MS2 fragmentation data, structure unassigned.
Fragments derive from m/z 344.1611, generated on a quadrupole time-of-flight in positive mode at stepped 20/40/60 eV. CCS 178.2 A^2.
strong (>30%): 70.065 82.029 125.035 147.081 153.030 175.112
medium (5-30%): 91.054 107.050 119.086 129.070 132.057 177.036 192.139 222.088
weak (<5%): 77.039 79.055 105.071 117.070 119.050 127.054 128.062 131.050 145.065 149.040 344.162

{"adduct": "[M+H]+", "formula": "C18H21N3O4", "groups": "amide; benzene ring; pyrrolidine; pyrimidine", "smiles": "CCOc1ccc(C2CCCN2C(=O)Cn2ccc(=O)[nH]c2=O)cc1"}
